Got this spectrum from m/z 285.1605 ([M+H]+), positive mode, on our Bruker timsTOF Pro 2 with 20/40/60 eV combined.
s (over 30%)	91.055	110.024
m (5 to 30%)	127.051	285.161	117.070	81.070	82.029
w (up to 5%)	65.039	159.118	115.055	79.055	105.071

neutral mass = 284.1525
precursor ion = C17H21N2O2+
fragments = 159.118 C12H15+; 127.051 C5H7N2O2+; 117.070 C9H9+; 110.024 C5H4NO2+; 91.055 C7H7+; 82.029 C4H4NO+; 81.070 C6H9+; 65.039 C5H5+
diagnostic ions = 91.055 = benzyl/tropylium
formula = C17H20N2O2
rdbe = 9
groups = amide; benzene ring
smiles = O=C(Cc1ccon1)NCC1(Cc2ccccc2)CCC1
